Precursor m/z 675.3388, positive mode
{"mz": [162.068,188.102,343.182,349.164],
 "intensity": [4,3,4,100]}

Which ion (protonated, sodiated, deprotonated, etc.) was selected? [2M+Na]+
Which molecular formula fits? C18H22N4O2
Peak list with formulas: 349.164 C18H22N4NaO2+, 162.068 C8H8N3O+
Groups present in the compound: amide; lactam; pyridine; imidazole
Structure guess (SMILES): N(C(=O)c1cn2ccccc2n1)C1CC(=O)N(C2CCCCC2)C1
Instrument: Bruker timsTOF Pro 2
Which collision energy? 60 eV
CCS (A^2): 259.9
